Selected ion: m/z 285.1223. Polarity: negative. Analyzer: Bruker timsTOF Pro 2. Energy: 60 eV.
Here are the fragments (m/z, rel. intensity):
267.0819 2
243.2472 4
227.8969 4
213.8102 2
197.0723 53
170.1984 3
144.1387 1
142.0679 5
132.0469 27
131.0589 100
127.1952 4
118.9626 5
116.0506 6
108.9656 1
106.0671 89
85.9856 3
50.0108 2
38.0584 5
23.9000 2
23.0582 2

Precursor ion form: [M-H]-
Neutral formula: C14H17F3N2O
Which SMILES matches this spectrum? O=C(NCC1(C(F)(F)F)CCC1)c1[nH]ccc1C1CC1
